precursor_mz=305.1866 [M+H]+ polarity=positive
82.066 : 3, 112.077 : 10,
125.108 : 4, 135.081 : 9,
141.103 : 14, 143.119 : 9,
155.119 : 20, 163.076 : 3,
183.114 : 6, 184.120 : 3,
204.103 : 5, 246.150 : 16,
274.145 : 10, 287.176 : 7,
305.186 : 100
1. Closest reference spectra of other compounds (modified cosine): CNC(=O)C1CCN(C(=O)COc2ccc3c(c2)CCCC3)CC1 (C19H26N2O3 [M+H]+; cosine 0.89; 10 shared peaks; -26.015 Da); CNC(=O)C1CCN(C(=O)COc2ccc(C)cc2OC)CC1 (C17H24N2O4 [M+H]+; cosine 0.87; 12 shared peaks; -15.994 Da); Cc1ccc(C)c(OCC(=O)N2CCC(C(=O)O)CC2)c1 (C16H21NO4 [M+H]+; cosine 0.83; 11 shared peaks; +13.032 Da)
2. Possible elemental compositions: C17H24N2O3 (+2.1 ppm), C11H25N6O2P (+5.5 ppm), C12H24F4N2O2 (+6.4 ppm), C14H28N2O3S (-9.0 ppm), C12H22F2N6O (-9.8 ppm); 15 CHNOPSFCl formulas within 10 ppm
3. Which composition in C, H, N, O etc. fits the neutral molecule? C17H24N2O3
4. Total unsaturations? 7
5. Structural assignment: C(=O)(NC)C1CCN(C(=O)COc2cccc(C)c2C)CC1
6. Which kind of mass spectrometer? Bruker timsTOF Pro 2
7. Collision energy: 20 eV
8. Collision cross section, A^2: 177.2
